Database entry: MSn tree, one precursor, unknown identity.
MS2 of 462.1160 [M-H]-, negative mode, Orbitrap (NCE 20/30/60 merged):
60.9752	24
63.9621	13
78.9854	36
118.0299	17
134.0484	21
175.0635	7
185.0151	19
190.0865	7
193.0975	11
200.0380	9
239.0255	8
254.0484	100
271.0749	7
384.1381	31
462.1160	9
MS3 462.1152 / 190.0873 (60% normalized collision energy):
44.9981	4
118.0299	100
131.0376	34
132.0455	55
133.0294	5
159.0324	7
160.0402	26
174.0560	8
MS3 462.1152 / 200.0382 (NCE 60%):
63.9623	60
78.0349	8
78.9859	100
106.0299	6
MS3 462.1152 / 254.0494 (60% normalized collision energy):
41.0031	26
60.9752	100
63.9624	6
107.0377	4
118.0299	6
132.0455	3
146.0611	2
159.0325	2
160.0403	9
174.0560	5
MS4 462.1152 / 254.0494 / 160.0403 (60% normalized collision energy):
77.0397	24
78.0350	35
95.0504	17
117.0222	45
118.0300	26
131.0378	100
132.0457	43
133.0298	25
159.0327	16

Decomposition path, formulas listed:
C21H24N3O5S2-, minus C13H14N2O2S gives C8H10NO3S-
C21H24N3O5S2-, minus C10H12N2OS gives C11H12NO4S-, minus C2H6O2S gives C9H6NO2-
{"formula": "C21H25N3O5S2", "smiles": "O=C(NN=Cc1ccc(OC2CSC2)cc1)C(C)N(c1ccc(OC)cc1)S(C)(=O)=O"}
